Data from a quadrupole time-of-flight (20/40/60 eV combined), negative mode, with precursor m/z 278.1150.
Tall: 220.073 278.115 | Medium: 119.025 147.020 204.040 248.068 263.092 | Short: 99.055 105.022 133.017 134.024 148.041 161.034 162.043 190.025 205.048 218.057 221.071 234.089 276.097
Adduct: [M-H]-
Formula: C13H17N3O4
Smiles: COc1ccc(-c2noc(NCC(C)O)n2)cc1OC
